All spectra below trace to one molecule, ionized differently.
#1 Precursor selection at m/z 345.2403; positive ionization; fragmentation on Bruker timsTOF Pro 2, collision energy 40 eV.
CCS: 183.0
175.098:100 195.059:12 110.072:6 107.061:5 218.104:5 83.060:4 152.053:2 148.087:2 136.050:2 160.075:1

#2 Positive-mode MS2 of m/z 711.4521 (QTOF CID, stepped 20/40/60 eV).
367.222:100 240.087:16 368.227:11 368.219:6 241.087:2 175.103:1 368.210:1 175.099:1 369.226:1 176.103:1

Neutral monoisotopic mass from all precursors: 344.2330 from 345.2403 as [M+H]+; 344.2314 from 711.4521 as [2M+Na]+.
Molecular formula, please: C18H28N6O
Fragmentation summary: from the [2M+Na]+ precursor, 367.222 C18H28N6NaO+, 240.087 C10H11N5NaO+
SMILES: C1(C)(C)C(C)(C)C1(C)NC(=O)NC(c1nccn1C)c1nccn1C
